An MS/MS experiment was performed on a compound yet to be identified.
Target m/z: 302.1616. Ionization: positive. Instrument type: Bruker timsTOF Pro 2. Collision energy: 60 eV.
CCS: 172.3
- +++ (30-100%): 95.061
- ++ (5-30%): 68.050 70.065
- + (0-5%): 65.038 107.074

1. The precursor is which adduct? [M+H]+
2. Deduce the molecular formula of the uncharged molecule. C15H19N5O2
3. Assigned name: 1-[2-(5-cyclopropyl-1,2,4-oxadiazol-3-yl)pyrrolidin-1-yl]-2-(4-methyl-1H-pyrazol-1-yl)ethan-1-one
4. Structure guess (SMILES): Cc1cnn(CC(=O)N2CCCC2c2noc(C3CC3)n2)c1
